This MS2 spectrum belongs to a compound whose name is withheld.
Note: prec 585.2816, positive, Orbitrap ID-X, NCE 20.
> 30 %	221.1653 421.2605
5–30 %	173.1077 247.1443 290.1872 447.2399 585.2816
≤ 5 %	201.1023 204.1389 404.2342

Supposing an [M+H]+ ion, M works out to 585.2816 - 1.0073 = 584.2743 Da.
Against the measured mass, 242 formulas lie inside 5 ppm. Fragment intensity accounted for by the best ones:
C32H44N2O4S2 +0.1 ppm, 100%
C24H40N8O7S +0.4 ppm, 100%
C32H36N6O5 -0.7 ppm, 100%
Candidate C32H36N6O5 preferred (-0.7 ppm, RDBE 18); candidates such as C32H44N2O4S2 achieve the same coverage only with more heteroatom kinds.
What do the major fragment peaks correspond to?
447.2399 C26H31N4O3+, loss of C6H6N2O2
421.2605 C25H33N4O2+, loss of C7H4N2O3
404.2342 C25H30N3O2+, loss of C7H7N3O3
290.1872 C16H24N3O2+, loss of C16H13N3O3
247.1443 C14H19N2O2+, loss of C18H18N4O3
221.1653 C13H21N2O+, loss of C19H16N4O4
173.1077 C11H13N2+, loss of C21H24N4O5
Hence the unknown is c1cc(NC(=O)NC(C)(Cc2c[nH]c3ccccc23)C(=O)NCC2(c3ccc(OC)cn3)CCCCC2)ccc1[N+](=O)[O-], corresponding to C32H36N6O5.
Name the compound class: Carboxylic acids and derivatives / Amino acids, peptides, and analogues
